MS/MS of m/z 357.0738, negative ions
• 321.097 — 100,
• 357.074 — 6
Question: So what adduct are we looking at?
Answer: [M+Cl]-
Question: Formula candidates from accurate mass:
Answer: C11H19ClN4O5 (0.0 ppm), C15H13F3N4O (+0.8 ppm), C12H23ClN4S2 (-2.7 ppm), C18H12F2N4 (+4.3 ppm), C14H17F3O5 (+4.9 ppm); 33 CHNOPSFCl formulas within 5 ppm
Question: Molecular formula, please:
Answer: C15H13F3N4O
Question: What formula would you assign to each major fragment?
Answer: 321.097 C15H12F3N4O-
Question: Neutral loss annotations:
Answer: ClH (hydrogen chloride) to 321.097
Question: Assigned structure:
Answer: FC(F)(F)c1ccc(C(=O)NC2CN(c3ccccn3)C2)cn1
Question: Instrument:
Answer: Orbitrap ID-X
Question: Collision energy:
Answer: NCE 15
